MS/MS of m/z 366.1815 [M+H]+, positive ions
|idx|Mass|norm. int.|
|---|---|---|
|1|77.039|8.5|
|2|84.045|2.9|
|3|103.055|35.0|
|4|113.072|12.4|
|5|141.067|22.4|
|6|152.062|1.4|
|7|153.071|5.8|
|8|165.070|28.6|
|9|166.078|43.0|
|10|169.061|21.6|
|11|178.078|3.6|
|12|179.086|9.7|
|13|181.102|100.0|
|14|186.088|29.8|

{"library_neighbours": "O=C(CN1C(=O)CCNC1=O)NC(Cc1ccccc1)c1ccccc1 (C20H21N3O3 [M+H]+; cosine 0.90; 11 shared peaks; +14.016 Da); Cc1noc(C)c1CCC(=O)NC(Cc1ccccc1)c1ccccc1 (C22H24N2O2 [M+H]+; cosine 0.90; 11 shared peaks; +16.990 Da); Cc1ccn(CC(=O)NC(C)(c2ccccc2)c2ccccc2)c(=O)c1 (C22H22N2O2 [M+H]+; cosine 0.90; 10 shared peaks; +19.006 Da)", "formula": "C21H23N3O3", "fragments": "186.088 C7H12N3O3+, 181.102 C14H13+, 179.086 C14H11+, 169.061 C7H9N2O3+, 141.067 C6H9N2O2+, 113.072 C5H9N2O+, 103.055 C8H7+, 77.039 C6H5+", "diagnostic_ions": "77.039 = phenyl", "smiles": "CC1(C)NC(=O)N(CC(=O)NC(Cc2ccccc2)c2ccccc2)C1=O", "instrument": "Bruker timsTOF Pro 2", "collision_energy": "20/40/60 eV combined", "ccs": "269.6"}
